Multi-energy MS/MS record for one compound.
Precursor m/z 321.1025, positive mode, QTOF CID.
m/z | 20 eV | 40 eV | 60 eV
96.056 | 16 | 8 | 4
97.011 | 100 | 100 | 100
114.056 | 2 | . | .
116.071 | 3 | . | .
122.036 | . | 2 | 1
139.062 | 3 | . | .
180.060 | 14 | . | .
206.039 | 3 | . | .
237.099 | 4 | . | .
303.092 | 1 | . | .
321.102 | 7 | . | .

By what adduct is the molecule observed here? [M+H]+
What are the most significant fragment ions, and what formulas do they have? 180.060 C8H10N3S+; 97.011 C5H5S+; 96.056 C4H6N3+
What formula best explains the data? C14H16N4O3S
Proposed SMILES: C(=O)(O)C1CC(NC(=O)Nc2ccnn2Cc2cccs2)C1
